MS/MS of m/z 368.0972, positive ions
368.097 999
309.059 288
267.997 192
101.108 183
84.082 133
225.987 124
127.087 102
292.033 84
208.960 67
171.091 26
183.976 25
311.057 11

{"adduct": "[M+H]+", "formula": "C16H22BrN3O2", "fragments": "309.059 C14H18BrN2O+, 267.997 C11H11BrNO2+, 225.987 C9H9BrNO+, 101.108 C5H13N2+, 84.082 C5H10N+", "smiles": "CC(=O)NC(CC(=O)N1CCCC(N)C1)c1ccc(Br)cc1", "name": "N-[3-(3-aminopiperidin-1-yl)-1-(4-bromophenyl)-3-oxopropyl]acetamide", "instrument": "Bruker timsTOF Pro 2", "collision_energy": "20 eV", "ccs": "183.3"}
